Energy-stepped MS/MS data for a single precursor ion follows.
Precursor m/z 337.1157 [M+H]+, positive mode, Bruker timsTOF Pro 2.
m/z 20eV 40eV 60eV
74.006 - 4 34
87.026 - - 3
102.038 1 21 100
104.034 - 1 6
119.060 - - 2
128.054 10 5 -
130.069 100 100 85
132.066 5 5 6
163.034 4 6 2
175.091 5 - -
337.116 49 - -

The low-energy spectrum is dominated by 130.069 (C6H12NS+), the high-energy spectrum by 102.038 (C4H8NS+).
FORMULA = C15H20N4OS2
SMILES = CC(C(=O)N1CCc2c(sc(N)c2C#N)C1)N1CCSCC1
NAME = 2-amino-6-[2-(thiomorpholin-4-yl)propanoyl]-4H,5H,6H,7H-thieno[2,3-c]pyridine-3-carbonitrile
